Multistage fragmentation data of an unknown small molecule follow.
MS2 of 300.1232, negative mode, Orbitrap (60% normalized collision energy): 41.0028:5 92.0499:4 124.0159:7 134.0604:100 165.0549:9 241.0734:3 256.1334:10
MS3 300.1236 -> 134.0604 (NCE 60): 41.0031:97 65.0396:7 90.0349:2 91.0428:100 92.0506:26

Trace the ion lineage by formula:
C17H18NO4- -(C9H10O3)-> C8H8NO-
Adduct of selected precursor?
[M-H]-
Give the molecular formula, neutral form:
C17H19NO4
Q: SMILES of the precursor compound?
C(C)(=O)c1cccc(NC(=O)C2C3CCC(C3)C2C(=O)O)c1
